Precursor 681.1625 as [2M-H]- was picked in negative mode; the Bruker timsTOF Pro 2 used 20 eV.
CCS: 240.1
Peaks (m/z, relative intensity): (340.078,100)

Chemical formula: C14H16FN3O4S
